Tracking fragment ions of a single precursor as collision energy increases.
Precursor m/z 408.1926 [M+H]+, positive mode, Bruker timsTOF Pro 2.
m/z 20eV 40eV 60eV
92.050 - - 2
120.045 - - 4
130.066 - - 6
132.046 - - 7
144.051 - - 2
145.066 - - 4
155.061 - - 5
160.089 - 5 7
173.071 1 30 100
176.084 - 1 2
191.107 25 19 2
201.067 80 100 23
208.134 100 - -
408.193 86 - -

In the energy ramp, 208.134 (C12H18NO2+) starts as the base peak and 173.071 (C10H9N2O+) ends as it.
1. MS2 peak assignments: 208.134 C12H18NO2+; 201.067 C11H9N2O2+; 191.107 C12H15O2+; 173.071 C10H9N2O+
2. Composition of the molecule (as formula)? C23H25N3O4
3. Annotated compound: 2-{3-[2-(3,4-dimethoxyphenyl)pyrrolidin-1-yl]-3-oxopropyl}-3,4-dihydroquinazolin-4-one
4. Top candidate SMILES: O=C(CCc1nc(=O)c2ccccc2[nH]1)N1CCCC1c1ccc(OC)c(OC)c1
